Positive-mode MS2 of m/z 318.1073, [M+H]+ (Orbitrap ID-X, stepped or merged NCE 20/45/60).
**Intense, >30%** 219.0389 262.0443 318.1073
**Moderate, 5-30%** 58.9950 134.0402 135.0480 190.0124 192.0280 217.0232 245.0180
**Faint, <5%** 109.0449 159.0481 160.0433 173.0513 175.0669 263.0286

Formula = C16H16FN3OS
Fragments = 262.0443 C12H9FN3OS+, 245.0180 C12H6FN2OS+, 219.0389 C11H8FN2S+, 217.0232 C11H6FN2S+, 109.0449 C7H6F+
Neutral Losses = C4H8 (butene) to 262.0443
Smiles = c1sc2nc(-c3ccc(F)cc3)cn2c1C(=O)NC(C)(C)C
